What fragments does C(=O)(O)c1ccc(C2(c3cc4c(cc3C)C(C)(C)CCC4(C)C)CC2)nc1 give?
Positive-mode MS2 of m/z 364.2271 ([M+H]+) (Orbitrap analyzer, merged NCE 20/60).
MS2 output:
S (over 30%): 69.0697 [C5H9+]; 364.2271 [C24H30NO2+]
M (5 to 30%): 55.0541 [C4H7+]; 111.1167 [C8H15+]; 117.0572 [C8H7N+]; 118.0650 [C8H8N+]; 148.0394 [C8H6NO2+]; 162.0552 [C9H8NO2+]; 225.0790 [C14H11NO2+]; 238.0870 [C15H12NO2+]; 251.0946 [C16H13NO2+]; 252.1028 [C16H14NO2+]; 254.1181 [C16H16NO2+]; 264.1028 [C17H14NO2+]; 265.1105 [C17H15NO2+]; 266.1185 [C17H16NO2+]; 278.1187 [C18H16NO2+]; 279.1265 [C18H17NO2+]; 280.1342 [C18H18NO2+]; 294.1501 [C19H20NO2+]
